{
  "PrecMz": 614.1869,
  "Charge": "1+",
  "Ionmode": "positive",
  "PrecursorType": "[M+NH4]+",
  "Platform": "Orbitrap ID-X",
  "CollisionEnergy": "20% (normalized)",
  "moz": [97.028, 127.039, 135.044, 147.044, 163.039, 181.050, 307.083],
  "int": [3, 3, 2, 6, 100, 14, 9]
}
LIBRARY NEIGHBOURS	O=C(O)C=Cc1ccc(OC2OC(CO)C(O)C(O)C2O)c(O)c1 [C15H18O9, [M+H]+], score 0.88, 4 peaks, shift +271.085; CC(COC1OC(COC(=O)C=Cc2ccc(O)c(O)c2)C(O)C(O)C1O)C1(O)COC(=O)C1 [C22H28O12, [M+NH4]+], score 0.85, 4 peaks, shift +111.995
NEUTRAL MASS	596.1530
FORMULA	C30H28O13
FRAGMENTS	307.083 C15H15O7+; 181.050 C9H9O4+; 163.039 C9H7O3+; 147.044 C9H7O2+
GROUPS	ester; ketone; phenol; alcohol; benzene ring
SMILES	O=C1C=CC(O)(C=CC(=O)OCC2OC(Oc3ccc(O)cc3)C(O)C(OC(=O)C=CC3(O)C=CC(=O)C=C3)C2O)C=C1
